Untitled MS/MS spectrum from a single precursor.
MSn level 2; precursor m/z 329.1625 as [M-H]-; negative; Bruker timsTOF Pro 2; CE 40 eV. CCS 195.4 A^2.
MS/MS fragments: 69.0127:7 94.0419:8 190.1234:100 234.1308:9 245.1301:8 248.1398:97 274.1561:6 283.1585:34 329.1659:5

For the [M-H]- case the neutral comes to 329.1625 + 1.0073 = 330.1698 Da.
Filtering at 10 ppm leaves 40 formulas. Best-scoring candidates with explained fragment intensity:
C17H22N4O3 +1.8 ppm, 97%
C11H23N8O2P +4.9 ppm, 97%
C10H19FN10O2 +6.4 ppm, 97%
Result: C17H22N4O3 (+1.8 ppm, RDBE 9). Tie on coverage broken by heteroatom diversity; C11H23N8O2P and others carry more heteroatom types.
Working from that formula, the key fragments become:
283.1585 C16H19N4O-, loss of CH2O2
245.1301 C14H17N2O2-, loss of C3H4N2O
190.1234 C12H16NO-, loss of C5H5N3O2
94.0419 C4H4N3-, loss of C13H17NO3
Bond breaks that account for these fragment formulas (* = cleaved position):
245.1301 *CNC(=O)c1ccc(C(=O)NCC(C)(C)C)cc1
190.1234 *c1ccc(C(=O)NCC(C)(C)C)cc1
All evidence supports C17H22N4O3 with the connectivity CC(C)(C)CNC(=O)c1ccc(C(=O)NCCc2ncon2)cc1.
